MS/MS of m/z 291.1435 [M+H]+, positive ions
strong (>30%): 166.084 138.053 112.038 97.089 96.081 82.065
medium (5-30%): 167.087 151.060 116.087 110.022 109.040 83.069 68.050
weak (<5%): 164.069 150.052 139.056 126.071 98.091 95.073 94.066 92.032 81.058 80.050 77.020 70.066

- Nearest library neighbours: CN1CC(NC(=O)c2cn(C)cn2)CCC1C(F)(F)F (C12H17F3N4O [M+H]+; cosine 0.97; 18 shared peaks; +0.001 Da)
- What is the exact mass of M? 290.1354
- Formula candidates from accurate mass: C12H17F3N4O (+2.7 ppm), C14H26O2S2 (-4.1 ppm), C10H22N6S2 (+5.1 ppm), C17H22O2S (+7.5 ppm); 21 CHNOPSFCl formulas within 10 ppm
- Neutral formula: C12H17F3N4O
- Label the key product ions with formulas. 166.084 C7H11F3N+; 138.053 C5H7F3N+; 97.089 C6H11N+; 96.081 C6H10N+; 82.065 C5H8N+
- Which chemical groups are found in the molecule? amide, tertiary amine, piperidine, pyrazole, trifluoromethyl
- Suggested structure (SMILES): Cc1cc(C(=O)NC2CCC(C(F)(F)F)N(C)C2)[nH]n1
- Instrument: Bruker timsTOF Pro 2
- Energy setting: 60 eV
- Collision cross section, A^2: 159.8
